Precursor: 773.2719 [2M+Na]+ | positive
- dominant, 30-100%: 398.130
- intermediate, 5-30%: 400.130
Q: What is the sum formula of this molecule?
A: C22H21N3OS
Q: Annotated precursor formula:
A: C44H42N6NaO2S2+
Q: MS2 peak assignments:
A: 398.130 C22H21N3NaOS+
Q: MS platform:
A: Bruker timsTOF Pro 2
Q: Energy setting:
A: 40 eV
Q: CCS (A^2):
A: 255.3
